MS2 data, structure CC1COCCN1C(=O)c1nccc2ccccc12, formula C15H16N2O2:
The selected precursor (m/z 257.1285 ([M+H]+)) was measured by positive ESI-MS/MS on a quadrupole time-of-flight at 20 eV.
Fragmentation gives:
Large, 30-100%: 257.1290	128.0504	156.0454 | Medium, 5-30%: 199.0865
CCS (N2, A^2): 157.1
